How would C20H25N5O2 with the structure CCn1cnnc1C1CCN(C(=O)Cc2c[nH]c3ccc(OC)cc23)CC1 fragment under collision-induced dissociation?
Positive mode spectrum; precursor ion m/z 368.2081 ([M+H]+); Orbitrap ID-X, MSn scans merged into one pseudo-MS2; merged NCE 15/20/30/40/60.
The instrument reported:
56.0494 <4> <C3H6N+> / 82.0649 <16> <C5H8N+> / 98.0711 <8> <C4H8N3+> / 117.0572 <10> <C8H7N+> / 136.0867 <6> <C7H10N3+> / 145.0520 <8> <C9H7NO+> / 160.0754 <42> <C10H10NO+> / 164.1181 <7> <C9H14N3+> / 179.1290 <4> <C9H15N4+> / 181.1447 <100> <C9H17N4+> / 188.0705 <22> <C11H10NO2+> / 368.2076 <41> <C20H26N5O2+>
